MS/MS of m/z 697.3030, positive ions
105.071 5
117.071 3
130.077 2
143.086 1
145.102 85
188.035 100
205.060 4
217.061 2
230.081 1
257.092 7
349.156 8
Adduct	[2M+H]+
Formula	C21H20N2O3
Groups	amide; imide; benzene ring; pyrrolidine
Smiles	Cc1ccc(C2CCCN2C(=O)c2ccc3c(c2)C(=O)N(C)C3=O)cc1
Instrument	Bruker timsTOF Pro 2
Collision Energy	60 eV
Ccs	252.3
